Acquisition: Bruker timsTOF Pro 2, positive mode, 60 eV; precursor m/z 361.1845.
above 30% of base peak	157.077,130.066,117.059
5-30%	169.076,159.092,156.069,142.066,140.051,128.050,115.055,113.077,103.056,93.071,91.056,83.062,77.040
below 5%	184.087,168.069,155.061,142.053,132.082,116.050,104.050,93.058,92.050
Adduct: [M+H]+
Neutral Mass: 360.1762
Formula: C19H22F2N4O
Rdbe: 10
Smiles: O=C(NC1CCC(C(F)F)CC1)N1Cc2cnn(-c3ccccc3)c2C1
